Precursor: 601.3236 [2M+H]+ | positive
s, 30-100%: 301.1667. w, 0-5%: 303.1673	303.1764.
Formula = C16H20N4O2
Precursor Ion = C32H41N8O4+
Fragments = 301.1667 C16H21N4O2+
Instrument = Bruker timsTOF Pro 2
Collision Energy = 20 eV
Ccs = 248.1
